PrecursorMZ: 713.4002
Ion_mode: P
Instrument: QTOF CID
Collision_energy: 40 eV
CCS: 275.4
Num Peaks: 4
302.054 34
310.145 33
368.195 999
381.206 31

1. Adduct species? [2M+Na]+
2. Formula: C19H27N3O3
3. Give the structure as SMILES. NC(=O)NC(Cc1ccccc1)C(=O)NC1CCOC2(CCCC2)C1
